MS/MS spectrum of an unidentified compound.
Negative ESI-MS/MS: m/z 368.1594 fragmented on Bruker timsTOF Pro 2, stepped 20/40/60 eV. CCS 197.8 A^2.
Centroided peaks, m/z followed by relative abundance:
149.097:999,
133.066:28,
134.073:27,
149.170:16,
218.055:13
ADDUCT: [M-H]-
FRAGMENTS: 149.097 C10H13O-
FORMULA: C18H22F3N3O2
RDBE: 8
SMILES: CC(C)(C)c1ccc(OCCNC(=O)Cn2ccc(C(F)(F)F)n2)cc1
